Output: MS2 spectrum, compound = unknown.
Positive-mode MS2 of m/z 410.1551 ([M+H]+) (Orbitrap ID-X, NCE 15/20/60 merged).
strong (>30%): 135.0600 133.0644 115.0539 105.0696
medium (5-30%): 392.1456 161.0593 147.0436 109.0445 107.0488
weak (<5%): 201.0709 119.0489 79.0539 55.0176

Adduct [M+H]+ -> M = 410.1551 - 1.0073 = 409.1478 Da
74 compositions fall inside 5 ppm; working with C24H21F2NO3 (-2.8 ppm; RDBE 14).
Going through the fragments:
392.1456 C24H20F2NO2+, loss of water (H2O)
147.0436 C9H7O2+, loss of C15H15F2NO
135.0600 C9H8F+, loss of C15H14FNO3
133.0644 C9H9O+, loss of C15H13F2NO2
115.0539 C9H7+, loss of C15H15F2NO3
109.0445 C7H6F+, loss of C17H16FNO3; fluorobenzyl
105.0696 C8H9+, loss of C16H13F2NO3
Substructures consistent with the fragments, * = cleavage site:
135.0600 *CCC(*)c1ccc(F)cc1
133.0644 *CCC(O)c1ccc(*)cc1
109.0445 *C(*)c1ccc(F)cc1
Chemical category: Lactams / Beta lactams
Name: Ezetimibe; Formula: C24H21F2NO3; SMILES: C1(CCC(O)c2ccc(F)cc2)C(=O)N(c2ccc(F)cc2)C1c1ccc(O)cc1
